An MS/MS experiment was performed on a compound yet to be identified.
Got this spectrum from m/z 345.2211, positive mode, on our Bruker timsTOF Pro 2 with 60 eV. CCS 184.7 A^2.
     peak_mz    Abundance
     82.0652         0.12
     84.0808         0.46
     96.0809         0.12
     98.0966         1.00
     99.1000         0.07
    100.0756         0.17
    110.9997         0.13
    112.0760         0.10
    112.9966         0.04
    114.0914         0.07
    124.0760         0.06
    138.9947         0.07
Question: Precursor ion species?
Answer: [M+H]+
Question: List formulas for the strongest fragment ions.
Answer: 100.0756 C5H10NO+, 98.0966 C6H12N+, 84.0808 C5H10N+
Question: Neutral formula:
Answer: C17H32N2O3S
Question: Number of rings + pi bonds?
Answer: 3
Question: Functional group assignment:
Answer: lactam; sulfonamide; piperidine
Question: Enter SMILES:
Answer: CC(C)(C)CCS(=O)(=O)N1CCC(CN2CCCCC2=O)CC1
